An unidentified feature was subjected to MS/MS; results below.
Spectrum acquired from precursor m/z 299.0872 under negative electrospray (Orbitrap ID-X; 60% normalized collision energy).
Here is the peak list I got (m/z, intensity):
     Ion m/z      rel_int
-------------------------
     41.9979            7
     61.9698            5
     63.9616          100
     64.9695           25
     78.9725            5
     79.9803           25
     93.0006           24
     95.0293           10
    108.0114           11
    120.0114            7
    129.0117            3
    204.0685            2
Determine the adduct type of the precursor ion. [M-H]-
neutral_monoisotopic_mass: 300.0944
Parent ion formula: C13H16FN2O3S-
Peak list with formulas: 41.9979 CNO-
Suggest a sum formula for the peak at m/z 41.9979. CNO-
Neutral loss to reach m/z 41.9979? C12H16FNO2S
Indicative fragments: 41.9979 = cyanate
From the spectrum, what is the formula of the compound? C13H17FN2O3S
Rings/DBs: 6
Functional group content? amide, sulfonamide, benzene ring, pyrrolidine, aryl fluoride
Assigned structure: c1cc(F)ccc1C(=O)N1CCC(NS(=O)(=O)CC)C1
Identity: N-[1-(4-FLUOROBENZOYL)PYRROLIDIN-3-YL]ETHANE-1-SULFONAMIDE
